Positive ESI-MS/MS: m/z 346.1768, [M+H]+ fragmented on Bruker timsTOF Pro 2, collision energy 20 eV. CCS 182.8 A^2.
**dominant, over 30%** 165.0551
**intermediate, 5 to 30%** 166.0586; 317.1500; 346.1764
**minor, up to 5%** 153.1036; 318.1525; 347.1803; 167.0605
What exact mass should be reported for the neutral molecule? 345.1689
Ion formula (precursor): C18H24N3O4+
Top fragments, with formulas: 317.1500 C17H21N2O4+, 165.0551 C9H9O3+
Looking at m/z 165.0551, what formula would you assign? C9H9O3+
Neutral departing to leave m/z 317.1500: CH3N
MolecularFormula: C18H23N3O4
Ring/double-bond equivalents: 9
Groups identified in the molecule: methoxy, secondary amine, benzene ring, pyrazole
SMILES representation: COc1cc(CNCC2CCOC2c2ccnn2C)cc2c1OCO2
